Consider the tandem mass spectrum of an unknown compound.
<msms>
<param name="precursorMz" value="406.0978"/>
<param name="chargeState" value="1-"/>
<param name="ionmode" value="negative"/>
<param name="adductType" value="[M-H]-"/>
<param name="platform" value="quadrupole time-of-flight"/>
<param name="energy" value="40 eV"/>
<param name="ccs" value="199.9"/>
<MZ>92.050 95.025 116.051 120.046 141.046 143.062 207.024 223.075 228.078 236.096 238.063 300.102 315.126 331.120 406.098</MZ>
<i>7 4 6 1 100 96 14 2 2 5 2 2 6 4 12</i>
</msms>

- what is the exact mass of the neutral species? 407.1052
- Propose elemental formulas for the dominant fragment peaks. 143.062 C9H7N2-, 141.046 C9H5N2-, 95.025 C4H3N2O-, 92.050 C6H6N-
- Give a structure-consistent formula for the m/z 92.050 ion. C6H6N-
- So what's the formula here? C20H17N5O3S
- Count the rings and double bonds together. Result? 15
- What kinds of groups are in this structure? aniline nitrogen; sulfonamide; benzene ring; pyrazole; pyrimidine
- Annotated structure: Cc1cc(Oc2ncccn2)ccc1NS(=O)(=O)c1cnn(-c2ccccc2)c1
